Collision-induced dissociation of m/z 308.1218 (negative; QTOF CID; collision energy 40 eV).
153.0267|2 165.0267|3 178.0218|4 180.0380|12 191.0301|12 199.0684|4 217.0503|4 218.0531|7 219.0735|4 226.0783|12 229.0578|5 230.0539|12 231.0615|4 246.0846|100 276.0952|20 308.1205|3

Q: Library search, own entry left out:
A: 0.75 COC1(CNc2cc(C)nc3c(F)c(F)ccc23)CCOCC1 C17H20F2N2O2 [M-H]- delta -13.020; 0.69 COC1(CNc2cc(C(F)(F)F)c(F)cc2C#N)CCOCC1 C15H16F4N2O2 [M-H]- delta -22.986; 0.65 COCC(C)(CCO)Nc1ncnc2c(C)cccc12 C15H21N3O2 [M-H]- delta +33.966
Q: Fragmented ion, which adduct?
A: [M-H]-
Q: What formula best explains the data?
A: C15H17F2N3O2
Q: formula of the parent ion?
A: C15H16F2N3O2-
Q: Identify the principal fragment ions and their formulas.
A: 276.0952 C14H12F2N3O-, 246.0846 C13H10F2N3-, 230.0539 C12H6F2N3-, 226.0783 C13H9FN3-, 180.0380 C8H4F2N3-
Q: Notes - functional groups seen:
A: methoxy; benzene ring; pyrimidine; aryl fluoride
Q: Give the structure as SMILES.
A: COC1(CNc2ncnc3cc(F)c(F)cc23)CCOCC1
